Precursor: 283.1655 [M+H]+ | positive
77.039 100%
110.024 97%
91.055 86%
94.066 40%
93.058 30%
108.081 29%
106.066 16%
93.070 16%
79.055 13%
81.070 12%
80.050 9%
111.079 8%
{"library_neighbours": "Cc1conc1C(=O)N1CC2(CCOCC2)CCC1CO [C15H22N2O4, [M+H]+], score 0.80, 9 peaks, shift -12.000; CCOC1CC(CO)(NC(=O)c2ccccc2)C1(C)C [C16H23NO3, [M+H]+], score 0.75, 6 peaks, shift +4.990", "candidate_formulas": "C14H22N2O4 (+0.9 ppm), C11H23FN2O5 (-3.1 ppm), C17H21F3 (-4.6 ppm), C12H27O5P (-4.9 ppm); 17 CHNOPSFCl formulas within 10 ppm", "formula": "C14H22N2O4", "smiles": "CCOC1CC(CO)(NC(=O)c2cc(C)on2)C1(C)C", "instrument": "Bruker timsTOF Pro 2", "collision_energy": "60 eV", "ccs": "163.8"}
